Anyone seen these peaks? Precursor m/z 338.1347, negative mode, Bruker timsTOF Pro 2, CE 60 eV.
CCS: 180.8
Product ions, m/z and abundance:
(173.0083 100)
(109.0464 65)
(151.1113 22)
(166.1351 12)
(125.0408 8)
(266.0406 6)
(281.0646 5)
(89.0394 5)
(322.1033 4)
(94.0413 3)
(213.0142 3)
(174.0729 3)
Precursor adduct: [M-H]-
Computed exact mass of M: 339.1417
Candidate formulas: C16H22FN3O2S (+0.9 ppm), C11H17N9O4 (+4.8 ppm), C18H23ClFNO2 (+5.4 ppm), C10H22ClF4N5O (-8.6 ppm), C11H20F3N7S (-9.8 ppm); 50 CHNOPSFCl formulas within 10 ppm
Top-ranked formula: C16H22FN3O2S
What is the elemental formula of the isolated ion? C16H21FN3O2S-
Assigned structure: Cc1cc(F)cc(S(=O)(=O)Nc2cc(CC(C)(C)C)nn2C)c1
What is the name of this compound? N-[3-(2,2-dimethylpropyl)-1-methyl-1H-pyrazol-5-yl]-3-fluoro-5-methylbenzene-1-sulfonamide
